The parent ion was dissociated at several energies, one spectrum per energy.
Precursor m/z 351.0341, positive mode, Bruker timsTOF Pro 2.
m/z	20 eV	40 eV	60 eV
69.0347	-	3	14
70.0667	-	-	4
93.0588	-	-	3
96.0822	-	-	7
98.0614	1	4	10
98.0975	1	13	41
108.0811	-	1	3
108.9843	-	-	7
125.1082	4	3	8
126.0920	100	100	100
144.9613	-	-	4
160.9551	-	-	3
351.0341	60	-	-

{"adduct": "[M+H]+", "formula": "C13H16Cl2N2O3S", "smiles": "C1CC(=O)N(CC(C)NS(=O)(=O)c2c(Cl)cccc2Cl)C1", "name": "2,6-dichloro-N-[1-(2-oxopyrrolidin-1-yl)propan-2-yl]benzene-1-sulfonamide"}
